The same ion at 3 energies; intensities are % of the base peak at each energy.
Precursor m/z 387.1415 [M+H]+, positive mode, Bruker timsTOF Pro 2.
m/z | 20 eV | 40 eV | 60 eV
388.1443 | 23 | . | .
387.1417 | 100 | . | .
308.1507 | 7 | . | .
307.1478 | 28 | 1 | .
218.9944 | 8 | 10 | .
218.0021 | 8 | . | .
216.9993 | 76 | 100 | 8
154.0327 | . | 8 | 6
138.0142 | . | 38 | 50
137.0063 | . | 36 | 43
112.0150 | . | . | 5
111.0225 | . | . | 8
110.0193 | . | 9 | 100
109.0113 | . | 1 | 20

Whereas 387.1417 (C17H27N2O4S2+) is the most intense fragment under gentle conditions, 110.0193 (C6H6S+) prevails under harsh ones.
1. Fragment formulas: 307.1478 C16H23N2O2S+; 216.9993 C8H9O3S2+; 138.0142 C7H6OS+; 137.0063 C7H5OS+; 110.0193 C6H6S+; 109.0113 C6H5S+
2. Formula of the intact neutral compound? C17H26N2O4S2
3. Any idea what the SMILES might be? Cc1sc(C(=O)NC2CCC(=O)NC2C(C)(C)C)cc1CS(C)(=O)=O
